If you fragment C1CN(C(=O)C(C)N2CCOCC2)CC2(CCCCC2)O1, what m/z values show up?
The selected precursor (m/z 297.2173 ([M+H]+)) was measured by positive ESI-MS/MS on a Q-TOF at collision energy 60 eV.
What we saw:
70.066 12 C4H8N+
84.081 7 C5H10N+
86.097 2 C5H12N+
114.092 100 C6H12NO+
Ion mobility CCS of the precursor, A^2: 172.4
